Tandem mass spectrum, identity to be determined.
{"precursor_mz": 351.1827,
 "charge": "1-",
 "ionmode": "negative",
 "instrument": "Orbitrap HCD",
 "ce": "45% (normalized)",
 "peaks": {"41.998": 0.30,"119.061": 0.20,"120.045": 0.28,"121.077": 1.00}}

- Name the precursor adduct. [M-H]-
- Mass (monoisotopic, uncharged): 352.1899
- Assigned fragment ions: 121.077 C7H9N2-, 120.045 C7H6NO-, 119.061 C7H7N2-, 41.998 CNO-
- m/z 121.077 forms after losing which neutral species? C13H14N2O2
- Formula: C20H24N4O2
- What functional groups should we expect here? amide; benzene ring; piperidine; pyrazole
- Structure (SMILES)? O=C(NC1CCCN(C(=O)c2ccccc2)C1)c1n[nH]c2c1CCCC2
